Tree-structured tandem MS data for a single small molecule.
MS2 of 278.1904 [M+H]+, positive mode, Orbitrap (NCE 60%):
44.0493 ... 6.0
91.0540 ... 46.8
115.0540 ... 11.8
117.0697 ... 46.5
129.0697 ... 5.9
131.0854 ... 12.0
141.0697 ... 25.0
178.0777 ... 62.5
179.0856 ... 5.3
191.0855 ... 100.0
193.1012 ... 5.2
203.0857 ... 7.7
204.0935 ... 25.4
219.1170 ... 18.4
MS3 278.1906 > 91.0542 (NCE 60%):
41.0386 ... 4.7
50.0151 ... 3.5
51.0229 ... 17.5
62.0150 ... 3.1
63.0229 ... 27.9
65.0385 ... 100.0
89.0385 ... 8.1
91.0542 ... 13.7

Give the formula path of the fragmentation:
C20H24N+ -(C13H17N)-> C7H7+
Molecular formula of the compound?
C20H23N
Identify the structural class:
Benzenoids > Anthracenes
Translate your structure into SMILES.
CNCCCC12CCC(c3ccccc31)c1ccccc12
What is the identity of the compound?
maprotiline
